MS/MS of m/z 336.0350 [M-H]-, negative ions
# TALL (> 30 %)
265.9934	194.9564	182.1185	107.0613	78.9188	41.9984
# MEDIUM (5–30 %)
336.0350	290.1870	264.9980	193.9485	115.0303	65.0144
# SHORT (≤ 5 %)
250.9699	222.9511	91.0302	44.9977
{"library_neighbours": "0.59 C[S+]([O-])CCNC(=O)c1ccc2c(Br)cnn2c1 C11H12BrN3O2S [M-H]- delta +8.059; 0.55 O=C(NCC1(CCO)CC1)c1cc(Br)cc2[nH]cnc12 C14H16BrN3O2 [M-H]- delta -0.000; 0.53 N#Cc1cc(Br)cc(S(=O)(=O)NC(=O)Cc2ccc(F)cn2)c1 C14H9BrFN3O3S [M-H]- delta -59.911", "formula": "C14H16BrN3O2", "fragments": "194.9564 C7H4BrN2-, 78.9188 Br-, 41.9984 CNO-", "groups": "amide, alcohol, benzene ring, imidazole, aryl bromide", "smiles": "OC1(CN(C)C(=O)c2cc(Br)cc3[nH]cnc23)CCC1", "instrument": "Orbitrap ID-X, MSn scans merged into one pseudo-MS2", "collision_energy": "merged NCE 20/30/40/45/60"}
